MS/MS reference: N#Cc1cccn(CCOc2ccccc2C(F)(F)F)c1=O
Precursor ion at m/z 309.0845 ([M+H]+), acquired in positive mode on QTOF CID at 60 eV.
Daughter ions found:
75.0234	4	C6H3+
76.0192	10
92.0498	2	C6H6N+
93.0451	37	C5H5N2+
95.0299	16
103.0295	59	C6H3N2+
119.0604	2	C7H7N2+
121.0402	100
123.0241	3	C7H4FO+
143.0308	7	C7H5F2O+
147.0557	49	C8H7N2O+
Ion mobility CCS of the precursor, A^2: 159.7
